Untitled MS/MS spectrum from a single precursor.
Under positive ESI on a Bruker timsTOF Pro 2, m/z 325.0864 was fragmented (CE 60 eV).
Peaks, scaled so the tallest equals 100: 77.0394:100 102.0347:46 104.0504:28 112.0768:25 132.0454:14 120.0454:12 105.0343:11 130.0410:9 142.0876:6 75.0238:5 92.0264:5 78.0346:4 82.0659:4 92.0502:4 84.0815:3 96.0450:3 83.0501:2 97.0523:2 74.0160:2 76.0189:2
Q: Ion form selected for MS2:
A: [M+H]+
Q: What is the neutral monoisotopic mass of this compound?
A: 324.0780
Q: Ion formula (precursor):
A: C14H17N2O5S+
Q: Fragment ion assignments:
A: 104.0504 C7H6N+; 102.0347 C7H4N+; 77.0394 C6H5+
Q: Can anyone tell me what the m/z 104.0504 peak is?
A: C7H6N+
Q: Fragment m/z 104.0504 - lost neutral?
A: C7H11NO5S
Q: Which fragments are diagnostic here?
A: 77.0394 = phenyl
Q: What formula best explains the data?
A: C14H16N2O5S
Q: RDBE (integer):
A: 8
Q: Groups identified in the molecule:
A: carboxylic acid; sulfonamide; benzene ring; pyrrolidine
Q: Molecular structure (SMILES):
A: CC1CN(S(=O)(=O)Cc2noc3ccccc23)CC1C(=O)O
